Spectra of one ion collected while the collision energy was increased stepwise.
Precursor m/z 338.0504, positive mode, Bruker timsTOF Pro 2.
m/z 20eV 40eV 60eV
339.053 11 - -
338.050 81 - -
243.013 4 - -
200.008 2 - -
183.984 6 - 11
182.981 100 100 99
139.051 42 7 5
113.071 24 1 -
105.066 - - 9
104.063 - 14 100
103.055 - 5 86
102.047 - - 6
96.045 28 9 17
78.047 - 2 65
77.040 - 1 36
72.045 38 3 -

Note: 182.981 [C8H8Br+] is the top peak at low CE, replaced by 104.063 [C8H8+] once the energy is high.
- Adduct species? [M+H]+
- Determine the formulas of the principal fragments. 182.981 C8H8Br+, 139.051 C6H7N2O2+, 113.071 C5H9N2O+, 104.063 C8H8+, 103.055 C8H7+, 96.045 C5H6NO+, 77.040 C6H5+, 72.045 C3H6NO+
- Which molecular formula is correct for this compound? C14H16BrN3O2
- Putative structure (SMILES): Cc1cc(CNC(=O)NCc2cccc(C)c2Br)on1
- Name: 1-[(2-bromo-3-methylphenyl)methyl]-3-[(3-methyl-1,2-oxazol-5-yl)methyl]urea
